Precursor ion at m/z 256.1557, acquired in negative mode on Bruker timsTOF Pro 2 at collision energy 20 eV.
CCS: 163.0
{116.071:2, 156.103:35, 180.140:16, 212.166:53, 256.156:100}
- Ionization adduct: [M-H]-
- Neutral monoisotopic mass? 257.1627
- Candidate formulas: C13H23NO4 (+1.0 ppm), C14H19N5 (-4.2 ppm), C14H24FNS (+6.3 ppm), C11H20FN5O (-8.6 ppm)
- Which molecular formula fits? C13H23NO4
- Which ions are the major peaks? 212.166 C12H22NO2-, 180.140 C11H18NO-, 156.103 C8H14NO2-
- Characteristic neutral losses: CO2 (carbon dioxide) to 212.166
- Identify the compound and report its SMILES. CCC(OC)C(=O)N1CCCCC1CCC(=O)O
